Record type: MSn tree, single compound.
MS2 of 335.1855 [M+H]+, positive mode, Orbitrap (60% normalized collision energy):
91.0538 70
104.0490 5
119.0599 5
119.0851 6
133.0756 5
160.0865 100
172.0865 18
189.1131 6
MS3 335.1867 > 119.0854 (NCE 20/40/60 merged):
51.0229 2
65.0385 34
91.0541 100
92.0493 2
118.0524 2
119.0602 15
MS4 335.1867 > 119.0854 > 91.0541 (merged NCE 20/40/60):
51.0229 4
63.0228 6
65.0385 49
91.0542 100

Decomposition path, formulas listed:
C20H23N4O+ -(C11H12N4O)-> C9H11+ -(C2H4)-> C7H7+
1. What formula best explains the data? C20H22N4O
2. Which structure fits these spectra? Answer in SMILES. CCC(C(=O)N1CCc2c(cnc3cc(C)nn23)C1)c1ccccc1
